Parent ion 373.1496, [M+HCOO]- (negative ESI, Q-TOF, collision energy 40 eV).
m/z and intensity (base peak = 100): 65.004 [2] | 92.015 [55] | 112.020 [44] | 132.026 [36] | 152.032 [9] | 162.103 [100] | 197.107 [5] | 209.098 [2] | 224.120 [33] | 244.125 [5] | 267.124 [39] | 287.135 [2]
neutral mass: 328.1511
candidate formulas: C15H19F3N4O (+0.9 ppm), C16H24O7 (-2.5 ppm), C14H24ClF3N2O (-4.7 ppm), C13H25FO8 (-5.9 ppm), C10H22F2N6O2S (+6.4 ppm); 48 CHNOPSFCl formulas within 10 ppm
formula: C15H19F3N4O
smiles: Cc1nc2c(c(N3CC(C(N)=O)C(C(F)(F)F)C3)n1)CCCC2
